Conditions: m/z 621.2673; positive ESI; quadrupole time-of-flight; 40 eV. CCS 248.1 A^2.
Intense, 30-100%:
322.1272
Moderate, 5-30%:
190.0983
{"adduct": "[2M+Na]+", "formula": "C15H17N5O2", "precursor_ion": "C30H34N10NaO4+", "fragments": "322.1272 C15H17N5NaO2+, 190.0983 C10H12N3O+", "smiles": "Cc1cnc(C(=O)N2CCCC2c2noc(C3CC3)n2)cn1"}
